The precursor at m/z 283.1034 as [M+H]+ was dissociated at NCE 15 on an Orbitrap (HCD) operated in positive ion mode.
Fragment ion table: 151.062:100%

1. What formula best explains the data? C11H14N4O5
2. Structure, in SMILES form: C1(O)C(O)C(CO)OC1n1cnc2c(=O)n(C)cnc21
3. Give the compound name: 1-Methylinosine
